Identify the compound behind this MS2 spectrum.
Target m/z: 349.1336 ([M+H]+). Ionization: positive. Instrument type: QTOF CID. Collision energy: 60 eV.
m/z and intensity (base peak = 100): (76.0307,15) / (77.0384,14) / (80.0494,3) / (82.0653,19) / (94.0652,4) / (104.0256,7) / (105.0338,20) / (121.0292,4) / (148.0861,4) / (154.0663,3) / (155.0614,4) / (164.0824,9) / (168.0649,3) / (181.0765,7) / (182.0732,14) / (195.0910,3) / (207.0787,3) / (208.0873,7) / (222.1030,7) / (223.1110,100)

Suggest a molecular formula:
C16H20N4O3S
Substance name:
N-(5-cyclopropyl-1-methyl-1H-pyrazol-3-yl)-3-(dimethylsulfamoyl)benzamide
Annotated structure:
CN(C)S(=O)(=O)c1cccc(C(=O)Nc2cc(C3CC3)n(C)n2)c1
